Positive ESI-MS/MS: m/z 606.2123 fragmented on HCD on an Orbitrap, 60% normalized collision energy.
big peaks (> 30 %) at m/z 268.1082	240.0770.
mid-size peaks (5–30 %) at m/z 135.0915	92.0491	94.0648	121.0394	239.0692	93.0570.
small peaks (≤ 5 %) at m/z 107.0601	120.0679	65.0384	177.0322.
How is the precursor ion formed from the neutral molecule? [M+H]+. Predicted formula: C32H27F4N5O3. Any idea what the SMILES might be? CCOc1ccc(-n2c(C(C)N(Cc3cccnc3)C(=O)Cc3ccc(F)c(C(F)(F)F)c3)nc3ncccc3c2=O)cc1.
